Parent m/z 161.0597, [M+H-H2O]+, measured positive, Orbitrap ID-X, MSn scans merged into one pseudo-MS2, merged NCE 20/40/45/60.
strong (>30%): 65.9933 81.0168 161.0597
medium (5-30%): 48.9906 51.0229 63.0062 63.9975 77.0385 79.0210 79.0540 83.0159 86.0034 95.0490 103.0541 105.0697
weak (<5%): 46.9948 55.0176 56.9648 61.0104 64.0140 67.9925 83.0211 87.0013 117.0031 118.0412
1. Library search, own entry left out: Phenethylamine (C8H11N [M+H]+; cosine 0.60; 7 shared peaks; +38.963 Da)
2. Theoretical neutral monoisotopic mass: 178.0630
3. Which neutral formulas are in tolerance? C10H10O3 (0.0 ppm), C8H12F2S (+1.2 ppm), C5H11ClN4O (+4.8 ppm)
4. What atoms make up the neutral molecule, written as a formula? C10H10O3
5. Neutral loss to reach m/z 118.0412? C2H3O
6. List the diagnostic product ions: 77.0385 = phenyl
7. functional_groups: carboxylic acid, benzene ring
8. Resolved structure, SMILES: Cc1cc2c(c(C(=O)O)c1)OCC2
